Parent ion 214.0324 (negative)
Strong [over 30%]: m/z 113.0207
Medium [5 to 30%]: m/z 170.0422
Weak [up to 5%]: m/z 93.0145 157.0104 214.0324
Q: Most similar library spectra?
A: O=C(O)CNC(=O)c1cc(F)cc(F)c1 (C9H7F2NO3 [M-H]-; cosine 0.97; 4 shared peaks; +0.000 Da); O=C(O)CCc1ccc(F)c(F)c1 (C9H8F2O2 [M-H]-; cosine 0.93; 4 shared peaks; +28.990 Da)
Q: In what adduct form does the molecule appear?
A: [M-H]-
Q: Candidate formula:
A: C9H7F2NO3
Q: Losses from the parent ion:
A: CO2 (carbon dioxide) to 170.0422
Q: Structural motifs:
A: carboxylic acid; amide; benzene ring; aryl fluoride
Q: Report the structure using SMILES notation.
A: O=C(O)CNC(=O)c1ccc(F)c(F)c1
Q: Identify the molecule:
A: 2-[(3,4-difluorophenyl)formamido]acetic acid
Q: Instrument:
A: Orbitrap ID-X
Q: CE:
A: NCE 30%
